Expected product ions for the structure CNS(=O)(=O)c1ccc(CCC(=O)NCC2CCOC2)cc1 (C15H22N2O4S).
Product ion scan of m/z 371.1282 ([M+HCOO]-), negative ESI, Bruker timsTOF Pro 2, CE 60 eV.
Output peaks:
# Minor (<5%)
64.9699 [HO2S-],112.0771 [C6H10NO-],63.9618 [O2S-]
# Intermediate (5-30%)
132.0806 [C9H10N-],167.0168 [C8H7O2S-],168.0247 [C8H8O2S-],196.0443 [C9H10NO2S-],198.0621,224.0376 [C10H10NO3S-]
# Dominant (>30%)
93.9969 [CH4NO2S-],170.0280 [C7H8NO2S-]
CCS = 178.7
